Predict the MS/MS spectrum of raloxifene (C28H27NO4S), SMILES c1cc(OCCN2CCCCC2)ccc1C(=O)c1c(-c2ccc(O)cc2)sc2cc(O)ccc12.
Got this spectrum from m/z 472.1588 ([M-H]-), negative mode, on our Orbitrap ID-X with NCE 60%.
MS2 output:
large | 239.0164 [C14H7O2S-]; 240.0242 [C14H8O2S-]; 241.0321 [C14H9O2S-]; 360.0451
medium | 93.0341 [C6H5O-]; 211.0215 [C13H7OS-]; 212.0294 [C13H8OS-]; 267.0109 [C15H7O3S-]; 331.0427 [C20H11O3S-]; 332.0503; 359.0375 [C21H11O4S-]; 361.0542 [C21H13O4S-]
